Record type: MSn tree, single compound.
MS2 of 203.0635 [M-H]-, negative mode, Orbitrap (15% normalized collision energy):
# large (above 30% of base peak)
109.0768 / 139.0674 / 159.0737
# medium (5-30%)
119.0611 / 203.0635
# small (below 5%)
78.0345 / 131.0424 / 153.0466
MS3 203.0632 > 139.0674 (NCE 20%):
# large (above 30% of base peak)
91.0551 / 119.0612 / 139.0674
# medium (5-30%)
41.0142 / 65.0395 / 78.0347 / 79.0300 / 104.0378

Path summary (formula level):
C8H9F2N2O2- -(CHFO2)-> C7H8FN2-
1. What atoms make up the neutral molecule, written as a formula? C8H10F2N2O2
2. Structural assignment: Cc1nn(C(F)F)c(C)c1CC(=O)O
3. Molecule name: 2-[1-(difluoromethyl)-3,5-dimethyl-1H-pyrazol-4-yl]acetic acid
